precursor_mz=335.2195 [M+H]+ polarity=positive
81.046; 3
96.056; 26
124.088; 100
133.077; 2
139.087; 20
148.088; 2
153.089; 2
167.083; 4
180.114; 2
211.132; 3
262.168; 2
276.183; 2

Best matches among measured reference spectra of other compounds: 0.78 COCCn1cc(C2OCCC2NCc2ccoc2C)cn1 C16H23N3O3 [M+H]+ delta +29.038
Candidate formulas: C16H26N6O2 (+1.5 ppm), C15H31ClN4O2 (-4.0 ppm), C18H35ClOS (+7.5 ppm), C14H25F3N6 (+8.8 ppm), C17H31FO5 (-10.0 ppm); 22 CHNOPSFCl formulas within 10 ppm
Elemental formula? C16H26N6O2
Resolved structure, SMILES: CCn1nc(C)c(CNC2CCOC2c2cnn(CCOC)c2)n1
MS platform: Bruker timsTOF Pro 2
CE: 40 eV
CCS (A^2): 180.9
